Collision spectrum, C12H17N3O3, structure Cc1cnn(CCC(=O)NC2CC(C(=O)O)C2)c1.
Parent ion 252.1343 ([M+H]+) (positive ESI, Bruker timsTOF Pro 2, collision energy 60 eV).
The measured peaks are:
- high [>30%]: 83.0610
- mid [5-30%]: 70.0656,95.0604
- low [<5%]: 71.0497,80.0505,93.0576,96.0447,98.0609
